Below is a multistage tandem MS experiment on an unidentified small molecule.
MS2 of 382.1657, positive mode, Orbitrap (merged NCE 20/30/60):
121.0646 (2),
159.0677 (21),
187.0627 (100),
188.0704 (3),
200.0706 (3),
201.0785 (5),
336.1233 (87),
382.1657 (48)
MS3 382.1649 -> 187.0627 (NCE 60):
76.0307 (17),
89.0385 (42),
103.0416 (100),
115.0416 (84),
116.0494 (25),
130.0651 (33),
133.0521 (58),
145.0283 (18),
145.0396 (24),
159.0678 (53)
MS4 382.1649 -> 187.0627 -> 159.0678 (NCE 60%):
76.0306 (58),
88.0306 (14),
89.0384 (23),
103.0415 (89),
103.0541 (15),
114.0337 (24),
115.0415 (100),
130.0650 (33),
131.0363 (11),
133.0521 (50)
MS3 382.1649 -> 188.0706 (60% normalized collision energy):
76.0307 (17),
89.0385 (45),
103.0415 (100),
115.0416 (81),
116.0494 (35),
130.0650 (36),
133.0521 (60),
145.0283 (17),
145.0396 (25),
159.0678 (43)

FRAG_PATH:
C22H24NO5+ -(C11H15O3)-> C11H9NO2+ -(CO)-> C10H9NO+
C22H24NO5+ -(C11H14O3)-> C11H10NO2+
What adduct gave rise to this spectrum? [M+H]+. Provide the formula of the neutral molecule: C22H23NO5. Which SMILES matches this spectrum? CCOCCn1ccc2c(OCC(=O)c3ccc(OC)cc3)cccc2c1=O.
